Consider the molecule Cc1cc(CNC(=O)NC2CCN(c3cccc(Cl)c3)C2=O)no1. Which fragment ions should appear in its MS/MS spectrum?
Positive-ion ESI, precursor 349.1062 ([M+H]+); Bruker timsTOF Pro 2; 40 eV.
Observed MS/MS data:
large (>30%): [96.045	139.051	140.027	222.089]
medium (5-30%): [113.072	123.056	149.072	166.043	192.077	193.054	194.038	194.056	209.049	211.064]
small (<5%): [84.045	111.056	126.043	138.011	248.058	331.097]
